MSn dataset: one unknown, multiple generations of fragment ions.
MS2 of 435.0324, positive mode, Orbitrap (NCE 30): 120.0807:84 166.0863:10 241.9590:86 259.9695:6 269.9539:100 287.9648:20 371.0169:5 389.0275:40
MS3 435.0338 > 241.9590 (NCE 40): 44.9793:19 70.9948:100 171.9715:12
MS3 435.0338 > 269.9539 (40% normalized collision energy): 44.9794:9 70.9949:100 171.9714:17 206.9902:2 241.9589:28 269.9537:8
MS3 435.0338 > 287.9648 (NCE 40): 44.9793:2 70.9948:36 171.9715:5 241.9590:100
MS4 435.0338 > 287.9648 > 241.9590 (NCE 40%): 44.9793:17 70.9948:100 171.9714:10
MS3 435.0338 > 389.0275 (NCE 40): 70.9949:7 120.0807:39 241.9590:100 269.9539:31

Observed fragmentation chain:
C20H17Cl2N2O3S+ -(C10H11NO3)-> C10H6Cl2NS+
C20H17Cl2N2O3S+ -(C9H11NO2)-> C11H6Cl2NOS+
C20H17Cl2N2O3S+ -(CH2O2)-> C19H15Cl2N2OS+
- Adduct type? [M+H]+
- Determine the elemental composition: C20H16Cl2N2O3S
- Give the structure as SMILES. O=C(Cc1csc(-c2c(Cl)cccc2Cl)n1)NC(Cc1ccccc1)C(=O)O
